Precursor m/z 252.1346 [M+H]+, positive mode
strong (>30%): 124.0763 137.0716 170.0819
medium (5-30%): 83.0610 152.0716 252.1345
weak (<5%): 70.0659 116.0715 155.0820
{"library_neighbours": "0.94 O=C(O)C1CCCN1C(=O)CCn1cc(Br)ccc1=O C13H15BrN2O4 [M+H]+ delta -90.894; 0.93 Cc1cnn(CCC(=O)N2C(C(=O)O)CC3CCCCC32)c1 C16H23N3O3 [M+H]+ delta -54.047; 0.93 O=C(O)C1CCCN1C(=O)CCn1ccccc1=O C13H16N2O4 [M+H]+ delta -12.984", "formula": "C12H17N3O3", "fragments": "170.0819 C8H12NO3+; 152.0716 C8H10NO2+; 137.0716 C7H9N2O+; 124.0763 C7H10NO+; 83.0610 C4H7N2+", "diagnostic_ions": "70.0659 = pyrrolinium (proline/pyrrolidine immonium)", "smiles": "Cc1cnn(CCC(=O)N2CCCC2C(=O)O)c1", "instrument": "Bruker timsTOF Pro 2", "collision_energy": "20 eV", "ccs": "154.8"}
